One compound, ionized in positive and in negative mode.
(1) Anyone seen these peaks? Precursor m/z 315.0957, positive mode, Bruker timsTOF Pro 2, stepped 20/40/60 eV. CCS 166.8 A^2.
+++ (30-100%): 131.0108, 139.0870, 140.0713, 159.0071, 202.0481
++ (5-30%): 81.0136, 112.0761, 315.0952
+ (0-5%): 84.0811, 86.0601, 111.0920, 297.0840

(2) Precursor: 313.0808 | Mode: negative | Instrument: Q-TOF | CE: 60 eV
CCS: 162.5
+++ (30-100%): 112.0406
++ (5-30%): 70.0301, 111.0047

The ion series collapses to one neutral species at 314.0884 from 315.0957 as [M+H]+, 314.0881 from 313.0808 as [M-H]-.
Question: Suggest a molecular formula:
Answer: C14H13F3N2O3
Question: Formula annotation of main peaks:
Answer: from the [M+H]+ precursor, 297.0840 C14H12F3N2O2+, 202.0481 C9H7F3NO+, 139.0870 C7H11N2O+, 131.0108 C6H2F3+, 112.0761 C6H10NO+
Question: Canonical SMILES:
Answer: O=C(NCCN1C(=O)CCCC1=O)c1cc(F)c(F)c(F)c1
